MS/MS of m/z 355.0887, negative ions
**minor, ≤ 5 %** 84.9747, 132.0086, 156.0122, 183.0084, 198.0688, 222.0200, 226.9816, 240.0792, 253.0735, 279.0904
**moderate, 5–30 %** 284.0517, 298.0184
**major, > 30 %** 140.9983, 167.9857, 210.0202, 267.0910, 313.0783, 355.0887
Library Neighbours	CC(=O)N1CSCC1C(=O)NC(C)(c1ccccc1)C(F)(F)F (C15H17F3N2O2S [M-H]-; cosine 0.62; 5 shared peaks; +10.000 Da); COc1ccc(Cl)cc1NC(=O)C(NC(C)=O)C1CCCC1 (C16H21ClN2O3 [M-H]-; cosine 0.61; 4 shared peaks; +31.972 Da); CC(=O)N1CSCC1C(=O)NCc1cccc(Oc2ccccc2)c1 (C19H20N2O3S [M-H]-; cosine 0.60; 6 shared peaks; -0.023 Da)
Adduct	[M-H]-
Formula	C16H21ClN2O3S
Smiles	C1SCN(C(C)=O)C1C(=O)Nc1ccc(OCC(C)C)c(Cl)c1
Name	3-acetyl-N-[3-chloro-4-(2-methylpropoxy)phenyl]-1,3-thiazolidine-4-carboxamide
Instrument	Bruker timsTOF Pro 2
Collision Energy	20/40/60 eV combined
Ccs	201.0
